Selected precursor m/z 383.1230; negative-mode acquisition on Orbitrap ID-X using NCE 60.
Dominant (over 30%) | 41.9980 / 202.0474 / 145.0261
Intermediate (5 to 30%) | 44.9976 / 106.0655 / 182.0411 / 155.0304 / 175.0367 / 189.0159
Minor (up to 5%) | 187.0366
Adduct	[M+HCOO]-
Formula	C17H17F3N2O2
Precursor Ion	C18H18F3N2O4-
Smiles	Cc1ccc(NC(=O)NCC(O)c2ccc(C(F)(F)F)cc2)cc1
